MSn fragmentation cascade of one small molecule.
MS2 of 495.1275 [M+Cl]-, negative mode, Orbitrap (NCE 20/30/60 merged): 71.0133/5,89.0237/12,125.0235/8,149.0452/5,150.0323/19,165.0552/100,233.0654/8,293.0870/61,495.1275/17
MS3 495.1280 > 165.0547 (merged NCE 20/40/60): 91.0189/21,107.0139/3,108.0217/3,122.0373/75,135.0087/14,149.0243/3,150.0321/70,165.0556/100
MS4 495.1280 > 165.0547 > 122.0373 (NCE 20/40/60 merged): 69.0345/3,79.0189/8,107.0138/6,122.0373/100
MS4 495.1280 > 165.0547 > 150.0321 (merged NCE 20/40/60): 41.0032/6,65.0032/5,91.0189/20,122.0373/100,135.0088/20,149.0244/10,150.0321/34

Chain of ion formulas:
C20H28ClO12- -(C11H19ClO9)-> C9H9O3- -(C2H3O)-> C7H6O2-
C20H28ClO12- -(C11H19ClO9)-> C9H9O3- -(CH3)-> C8H6O3-
1. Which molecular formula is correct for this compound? C20H28O12
2. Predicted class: Organic oxygen compounds > Organooxygen compounds
3. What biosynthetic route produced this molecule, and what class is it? Polyketides / Phloroglucinols / Acyl phloroglucinols
4. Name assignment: Apiopaeonoside
5. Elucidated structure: COc1ccc(C(C)=O)c(OC2OC(COC3OCC(O)(CO)C3O)C(O)C(O)C2O)c1
6. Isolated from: Paeonia suffruticosa
